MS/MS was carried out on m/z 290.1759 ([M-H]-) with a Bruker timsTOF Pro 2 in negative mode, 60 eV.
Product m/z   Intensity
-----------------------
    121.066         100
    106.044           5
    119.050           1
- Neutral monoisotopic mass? 291.1834
- Which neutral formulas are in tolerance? C15H27F2NS (-0.2 ppm), C17H25NO3 (-0.9 ppm), C15H22FN5 (-9.4 ppm); 11 CHNOPSFCl formulas within 10 ppm
- Formula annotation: C17H25NO3
- Product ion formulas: 121.066 C8H9O-, 106.044 C7H6O-
- In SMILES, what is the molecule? N1(CCCOc2ccc(C)c(C)c2)CCCC(C(=O)O)C1
- Exam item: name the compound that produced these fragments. 1-[3-(3,4-dimethylphenoxy)propyl]piperidine-3-carboxylic acid
